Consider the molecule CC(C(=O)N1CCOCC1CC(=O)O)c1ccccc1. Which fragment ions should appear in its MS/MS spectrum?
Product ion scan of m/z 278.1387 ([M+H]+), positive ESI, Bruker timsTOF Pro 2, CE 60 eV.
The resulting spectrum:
105.0704 = 100 [C8H9+]
77.0389 = 33 [C6H5+]
103.0546 = 30 [C8H7+]
79.0547 = 24 [C6H7+]
86.0604 = 22 [C4H8NO+]
Ion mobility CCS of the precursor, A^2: 159.4
